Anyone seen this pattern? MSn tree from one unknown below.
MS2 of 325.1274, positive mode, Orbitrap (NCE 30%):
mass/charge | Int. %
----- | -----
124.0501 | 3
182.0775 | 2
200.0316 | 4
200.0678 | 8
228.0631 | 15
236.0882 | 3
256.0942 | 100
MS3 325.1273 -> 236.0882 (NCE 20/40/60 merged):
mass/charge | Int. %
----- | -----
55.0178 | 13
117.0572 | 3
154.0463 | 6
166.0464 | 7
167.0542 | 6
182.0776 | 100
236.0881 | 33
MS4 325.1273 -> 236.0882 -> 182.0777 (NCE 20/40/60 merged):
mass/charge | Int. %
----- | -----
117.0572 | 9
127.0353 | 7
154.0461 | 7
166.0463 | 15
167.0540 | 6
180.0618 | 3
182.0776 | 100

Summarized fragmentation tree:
C15H16F3N4O+ -(C2H4FN3)-> C13H12F2NO+ -(C3H2O)-> C10H10F2N+
Which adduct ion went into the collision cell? [M+H]+. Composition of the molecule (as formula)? C15H15F3N4O. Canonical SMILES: O=C(CCn1ccnn1)N1CCCc2cc(C(F)(F)F)ccc21.
